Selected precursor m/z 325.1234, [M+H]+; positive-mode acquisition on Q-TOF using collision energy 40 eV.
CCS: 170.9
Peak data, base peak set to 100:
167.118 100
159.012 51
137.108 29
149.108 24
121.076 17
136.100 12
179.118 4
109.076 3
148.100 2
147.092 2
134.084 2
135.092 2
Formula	C15H18ClFN4O
Smiles	CCn1ccnc1C1OCCC1CNc1ncc(Cl)cc1F
